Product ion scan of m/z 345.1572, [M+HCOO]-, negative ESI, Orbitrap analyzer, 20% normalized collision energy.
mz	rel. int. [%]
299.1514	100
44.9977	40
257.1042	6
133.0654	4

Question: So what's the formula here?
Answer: C16H20N4O2
Question: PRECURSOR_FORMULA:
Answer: C17H21N4O4-
Question: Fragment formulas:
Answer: 299.1514 C16H19N4O2-, 257.1042 C13H13N4O2-, 133.0654 C9H9O-
Question: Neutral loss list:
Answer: CH2O2 (formic acid from the adduct) to 299.1514
Question: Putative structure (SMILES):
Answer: CC(C)n1cnnc1CNC(=O)C1CCOc2ccccc21
